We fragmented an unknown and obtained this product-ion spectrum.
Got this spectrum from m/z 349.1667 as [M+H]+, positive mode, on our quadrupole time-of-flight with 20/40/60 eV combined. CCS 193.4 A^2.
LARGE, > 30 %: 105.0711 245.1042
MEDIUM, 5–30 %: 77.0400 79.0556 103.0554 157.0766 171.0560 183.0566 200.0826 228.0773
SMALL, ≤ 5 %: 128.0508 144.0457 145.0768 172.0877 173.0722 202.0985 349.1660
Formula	C20H20N4O2
Smiles	CC(NC(=O)Cn1cc(C(N)=O)c(-c2ccccc2)n1)c1ccccc1
